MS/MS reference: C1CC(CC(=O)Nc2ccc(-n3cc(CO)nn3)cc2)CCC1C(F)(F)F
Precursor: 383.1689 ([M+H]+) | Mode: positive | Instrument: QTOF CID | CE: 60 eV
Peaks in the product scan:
145.077 | 100.0; 128.050 | 55.3; 118.066 | 40.7; 125.077 | 31.1; 91.054 | 19.7; 117.057 | 18.5; 144.068 | 16.5; 97.045 | 15.7; 143.060 | 12.2; 105.070 | 10.7; 103.035 | 10.3; 123.061 | 10.2; 109.045 | 8.5; 79.055 | 7.6; 101.039 | 6.6; 81.070 | 6.5; 116.050 | 4.8; 77.039 | 4.7
CCS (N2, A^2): 203.8
